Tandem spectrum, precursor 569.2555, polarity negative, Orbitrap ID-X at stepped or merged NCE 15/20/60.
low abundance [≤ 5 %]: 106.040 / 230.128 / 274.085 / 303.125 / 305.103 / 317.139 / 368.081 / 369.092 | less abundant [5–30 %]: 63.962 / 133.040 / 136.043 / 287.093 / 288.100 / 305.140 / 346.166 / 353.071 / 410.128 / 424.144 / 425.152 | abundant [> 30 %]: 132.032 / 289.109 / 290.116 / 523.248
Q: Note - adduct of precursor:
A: [M+HCOO]-
Q: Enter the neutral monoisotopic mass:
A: 524.2570
Q: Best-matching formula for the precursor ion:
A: C28H37N6O5S-
Q: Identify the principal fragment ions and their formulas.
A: 523.248 C27H35N6O3S-; 424.144 C21H22N5O3S-; 410.128 C20H20N5O3S-
Q: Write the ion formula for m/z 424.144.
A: C21H22N5O3S-
Q: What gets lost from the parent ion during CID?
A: CH2O2 (formic acid from the adduct) to 523.248
Q: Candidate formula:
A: C27H36N6O3S
Q: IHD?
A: 13
Q: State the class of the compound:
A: Benzenoids > Benzene and substituted derivatives > Benzenesulfonamides
Q: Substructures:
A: tertiary amine, aniline nitrogen, sulfonamide, benzene ring, pyrrolidine, pyrimidine
Q: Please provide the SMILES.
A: Cc1cnc(Nc2ccc(OCCN3CCCC3)cc2)nc1Nc1cccc(S(=O)(=O)NC(C)(C)C)c1
Q: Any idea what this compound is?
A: Fedratinib
